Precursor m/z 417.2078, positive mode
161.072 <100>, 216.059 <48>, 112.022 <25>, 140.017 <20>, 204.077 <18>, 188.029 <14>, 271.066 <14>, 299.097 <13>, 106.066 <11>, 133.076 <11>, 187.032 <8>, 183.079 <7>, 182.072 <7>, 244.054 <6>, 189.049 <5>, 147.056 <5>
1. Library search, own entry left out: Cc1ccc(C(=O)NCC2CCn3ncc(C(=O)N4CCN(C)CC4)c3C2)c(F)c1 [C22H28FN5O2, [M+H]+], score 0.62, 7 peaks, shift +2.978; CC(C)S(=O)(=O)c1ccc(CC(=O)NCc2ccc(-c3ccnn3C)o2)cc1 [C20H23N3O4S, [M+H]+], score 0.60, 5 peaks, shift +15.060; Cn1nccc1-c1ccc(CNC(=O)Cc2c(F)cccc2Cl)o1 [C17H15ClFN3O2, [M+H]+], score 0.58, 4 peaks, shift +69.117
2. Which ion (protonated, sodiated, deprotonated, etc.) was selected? [M+H]+
3. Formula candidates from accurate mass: C15H31F2N4O5P (+1.2 ppm), C20H28N6O2S (+2.6 ppm), C15H29ClN10S (+4.6 ppm), C23H30FN2O2P (-5.7 ppm); 117 CHNOPSFCl formulas within 10 ppm
4. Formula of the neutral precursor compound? C20H28N6O2S
5. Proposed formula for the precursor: C20H29N6O2S+
6. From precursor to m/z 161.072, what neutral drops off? C11H20N4OS
7. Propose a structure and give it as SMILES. CCc1ncc(C(=O)NCC2CCn3ncc(C(=O)N4CCN(C)CC4)c3C2)s1
8. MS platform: Bruker timsTOF Pro 2
9. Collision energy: 60 eV
10. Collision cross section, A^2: 198.3
